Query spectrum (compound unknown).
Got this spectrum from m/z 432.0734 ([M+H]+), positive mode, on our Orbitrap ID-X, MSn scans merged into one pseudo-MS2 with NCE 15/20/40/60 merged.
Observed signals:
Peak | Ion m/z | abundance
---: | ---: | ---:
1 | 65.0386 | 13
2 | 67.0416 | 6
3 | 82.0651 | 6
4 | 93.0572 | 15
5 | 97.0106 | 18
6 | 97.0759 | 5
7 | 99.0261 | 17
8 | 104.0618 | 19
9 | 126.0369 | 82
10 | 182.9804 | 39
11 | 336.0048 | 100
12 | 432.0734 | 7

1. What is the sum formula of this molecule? C20H22BrN3OS
2. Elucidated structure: Cc1cc(C)n(C(CNC(=O)CCc2ccccc2Br)c2cccs2)n1
